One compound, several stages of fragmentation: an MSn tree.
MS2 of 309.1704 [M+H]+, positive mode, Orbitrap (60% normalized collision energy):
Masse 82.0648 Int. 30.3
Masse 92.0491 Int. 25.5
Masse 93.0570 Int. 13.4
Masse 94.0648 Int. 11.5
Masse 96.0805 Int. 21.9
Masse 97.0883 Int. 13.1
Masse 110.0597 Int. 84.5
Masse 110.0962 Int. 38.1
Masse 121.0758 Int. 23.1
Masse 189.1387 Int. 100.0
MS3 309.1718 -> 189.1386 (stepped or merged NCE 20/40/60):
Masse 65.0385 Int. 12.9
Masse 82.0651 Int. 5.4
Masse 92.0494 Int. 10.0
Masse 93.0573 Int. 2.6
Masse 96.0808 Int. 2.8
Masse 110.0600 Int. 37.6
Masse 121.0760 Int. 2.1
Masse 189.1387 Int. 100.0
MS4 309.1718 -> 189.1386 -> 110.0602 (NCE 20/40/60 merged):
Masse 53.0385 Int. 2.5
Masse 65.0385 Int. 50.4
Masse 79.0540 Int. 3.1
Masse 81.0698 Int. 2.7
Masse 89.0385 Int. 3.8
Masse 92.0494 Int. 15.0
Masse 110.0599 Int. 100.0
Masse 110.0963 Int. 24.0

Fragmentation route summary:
C18H21N4O+ -(C6H4N2O)-> C12H17N2+
Formula: C18H20N4O
Smiles: N#Cc1ccnc(OCC2CCN(Cc3cccnc3)CC2)c1
